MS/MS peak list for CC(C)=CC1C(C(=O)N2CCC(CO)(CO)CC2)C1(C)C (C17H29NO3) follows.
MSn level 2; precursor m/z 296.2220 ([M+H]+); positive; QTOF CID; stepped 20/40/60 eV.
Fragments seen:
m/z,I(rel),Annotation
81.070,22,C6H9+
83.049,14,C5H7O+
123.117,18,C9H15+
128.107,14,C7H14NO+
146.118,47,C7H16NO2+
172.098,81,C8H14NO3+
228.160,35,C12H22NO3+
296.223,100,C17H30NO3+
Ion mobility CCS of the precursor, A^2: 176.2
